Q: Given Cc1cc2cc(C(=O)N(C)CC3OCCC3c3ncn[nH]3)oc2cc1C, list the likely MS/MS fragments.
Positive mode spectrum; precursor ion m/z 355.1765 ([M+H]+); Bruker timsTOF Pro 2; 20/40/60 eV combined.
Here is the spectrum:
{91.055, 4%}; {110.072, 5%} [C5H8N3+]; {115.055, 7%} [C9H7+]; {117.071, 19%} [C9H9+]; {122.072, 11%} [C6H8N3+]; {124.088, 4%} [C6H10N3+]; {150.067, 5%} [C7H8N3O+]; {152.083, 23%} [C7H10N3O+]; {173.061, 65%} [C11H9O2+]; {181.110, 4%} [C8H13N4O+]; {204.103, 5%} [C12H14NO2+]; {209.104, 5%} [C9H13N4O2+]; {355.178, 100%} [C19H23N4O3+]
CCS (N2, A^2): 190.8
